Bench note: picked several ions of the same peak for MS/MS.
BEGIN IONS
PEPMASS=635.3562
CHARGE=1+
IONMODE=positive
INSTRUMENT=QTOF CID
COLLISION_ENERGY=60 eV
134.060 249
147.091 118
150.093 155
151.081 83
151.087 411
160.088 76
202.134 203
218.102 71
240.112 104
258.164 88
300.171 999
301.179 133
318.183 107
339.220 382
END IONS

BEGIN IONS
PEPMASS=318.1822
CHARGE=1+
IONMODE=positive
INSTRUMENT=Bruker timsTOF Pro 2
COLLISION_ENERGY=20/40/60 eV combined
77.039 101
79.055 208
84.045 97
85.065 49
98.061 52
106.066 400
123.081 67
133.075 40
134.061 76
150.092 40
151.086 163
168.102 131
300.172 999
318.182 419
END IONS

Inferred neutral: 317.1745 from 635.3562 as [2M+H]+, 317.1749 from 318.1822 as [M+H]+
Predicted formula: C17H23N3O3. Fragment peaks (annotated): from the [M+H]+ precursor, 300.172 C17H22N3O2+; 168.102 C9H14NO2+; 151.086 C8H11N2O+; 106.066 C7H8N+; 79.055 C6H7+. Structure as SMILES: CCc1cccc(C(=O)NC2CCC(=O)NC2C2CCCO2)n1.
